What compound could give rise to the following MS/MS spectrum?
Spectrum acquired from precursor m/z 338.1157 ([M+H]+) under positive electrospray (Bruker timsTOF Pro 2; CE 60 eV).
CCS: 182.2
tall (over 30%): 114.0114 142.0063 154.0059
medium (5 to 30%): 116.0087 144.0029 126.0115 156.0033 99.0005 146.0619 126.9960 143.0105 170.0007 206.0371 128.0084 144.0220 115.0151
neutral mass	337.1081
precursor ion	C17H21ClNO4+
fragments	170.0007 C7H5ClNO2+, 154.0059 C7H5ClNO+, 146.0619 C9H8NO+, 142.0063 C6H5ClNO+, 126.9960 C6H4ClO+, 126.0115 C6H5ClN+, 114.0114 C5H5ClN+, 99.0005 C5H4Cl+
formula	C17H20ClNO4
smiles	O=C(O)C1CC(C(=O)Nc2cc(Cl)ccc2OC2CCCC2)C1
